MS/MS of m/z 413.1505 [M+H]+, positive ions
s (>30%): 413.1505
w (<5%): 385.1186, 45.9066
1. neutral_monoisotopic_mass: 412.1435
2. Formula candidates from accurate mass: C22H21FN2O5 (-0.5 ppm), C14H25FN4O7S (+1.0 ppm), C18H25F4O4P (+1.4 ppm), C9H27Cl2FN10OS (-4.6 ppm); 89 CHNOPSFCl formulas within 5 ppm
3. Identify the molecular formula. C22H21FN2O5
4. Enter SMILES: CCOC(=O)COc1cc(-c2ccc(F)cc2)nc2ccc(NC(=O)COC)cc12
5. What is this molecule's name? ETHYL 2-{[2-(4-FLUOROPHENYL)-6-(2-METHOXYACETAMIDO)QUINOLIN-4-YL]OXY}ACETATE
6. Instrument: Orbitrap ID-X
7. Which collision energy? NCE 20
